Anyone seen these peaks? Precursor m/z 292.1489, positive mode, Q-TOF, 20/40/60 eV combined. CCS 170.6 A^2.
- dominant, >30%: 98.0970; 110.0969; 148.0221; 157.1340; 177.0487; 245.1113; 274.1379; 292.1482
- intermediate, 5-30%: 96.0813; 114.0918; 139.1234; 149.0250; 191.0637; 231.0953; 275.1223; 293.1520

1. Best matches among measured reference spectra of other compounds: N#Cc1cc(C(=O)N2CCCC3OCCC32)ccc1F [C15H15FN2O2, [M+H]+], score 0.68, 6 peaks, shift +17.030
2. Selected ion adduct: [M+H]+
3. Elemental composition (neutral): C15H21N3OS
4. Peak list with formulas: 274.1379 C15H20N3S+; 245.1113 C14H17N2S+; 177.0487 C9H9N2S+; 157.1340 C8H17N2O+; 148.0221 C8H6NS+; 114.0918 C6H12NO+; 110.0969 C7H12N+; 98.0970 C6H12N+
5. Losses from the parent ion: H2O (water) to 274.1379
6. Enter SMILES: NCCC1(O)CCN(Cc2nc3ccccc3s2)CC1
